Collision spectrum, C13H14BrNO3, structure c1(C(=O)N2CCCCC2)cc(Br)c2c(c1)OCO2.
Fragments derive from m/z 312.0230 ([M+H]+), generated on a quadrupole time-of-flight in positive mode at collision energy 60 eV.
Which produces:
116.934[0.11]
142.950[1.00]
198.939[0.49]
226.935[0.22]
228.931[0.29]
